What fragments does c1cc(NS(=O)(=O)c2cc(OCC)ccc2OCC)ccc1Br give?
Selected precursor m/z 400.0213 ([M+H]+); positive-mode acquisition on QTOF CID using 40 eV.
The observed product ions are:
166.099 999 C10H14O2+
156.993 790
137.060 765 C8H9O2+
110.036 636
138.066 605 C8H10O2+
169.961 316 C6H5BrN+
138.071 207
170.967 175
185.027 173 C8H9O3S+
156.998 164
109.066 148 C7H9O+
